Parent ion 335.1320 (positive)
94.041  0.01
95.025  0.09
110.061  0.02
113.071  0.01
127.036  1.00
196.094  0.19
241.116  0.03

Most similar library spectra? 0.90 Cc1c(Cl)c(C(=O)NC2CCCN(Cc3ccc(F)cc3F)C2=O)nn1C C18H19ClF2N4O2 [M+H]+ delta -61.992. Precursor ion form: [M+H]+. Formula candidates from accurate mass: C13H25F3O2S2 (-0.2 ppm), C16H16F2N4O2 (+1.8 ppm), C13H20F2N4O2S (-8.3 ppm), C10H21ClF2N4O4 (+8.3 ppm), C16H21F3O2S (+9.8 ppm); 68 CHNOPSFCl formulas within 10 ppm. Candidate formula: C16H16F2N4O2. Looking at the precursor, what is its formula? C16H17F2N4O2+. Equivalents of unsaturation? 10. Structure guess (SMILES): O=C(NC1CCCN(Cc2ccc(F)cc2F)C1=O)c1cc[nH]n1. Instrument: Bruker timsTOF Pro 2. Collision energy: 40 eV. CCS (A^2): 174.0.
